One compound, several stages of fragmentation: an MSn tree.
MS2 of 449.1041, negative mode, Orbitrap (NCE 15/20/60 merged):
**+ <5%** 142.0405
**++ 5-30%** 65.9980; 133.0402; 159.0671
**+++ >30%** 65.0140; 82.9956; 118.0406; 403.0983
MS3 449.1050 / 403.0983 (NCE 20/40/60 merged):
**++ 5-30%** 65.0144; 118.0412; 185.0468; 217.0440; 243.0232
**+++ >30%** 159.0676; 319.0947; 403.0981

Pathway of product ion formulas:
C21H17N6O4S-, minus CH2O2 gives C20H15N6O2S-
ADDUCT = [M+HCOO]-
FORMULA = C20H16N6O2S
SMILES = Nc1c(C(=O)Nc2cccc(NC(=O)c3cccs3)c2)cnn1-c1ccccn1
